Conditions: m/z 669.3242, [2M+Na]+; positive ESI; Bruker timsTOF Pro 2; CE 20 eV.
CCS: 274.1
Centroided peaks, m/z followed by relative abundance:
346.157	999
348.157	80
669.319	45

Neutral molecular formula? C16H25N3O2S
